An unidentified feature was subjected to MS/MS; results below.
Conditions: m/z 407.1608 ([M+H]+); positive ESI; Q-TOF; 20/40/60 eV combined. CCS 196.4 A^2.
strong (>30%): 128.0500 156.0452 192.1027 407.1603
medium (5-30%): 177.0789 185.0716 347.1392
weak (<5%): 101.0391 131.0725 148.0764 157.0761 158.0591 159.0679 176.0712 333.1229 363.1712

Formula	C23H22N2O5
Smiles	COc1cc2c(cc1OC)C(CC(=O)O)N(C(=O)c1cncc3ccccc13)CC2
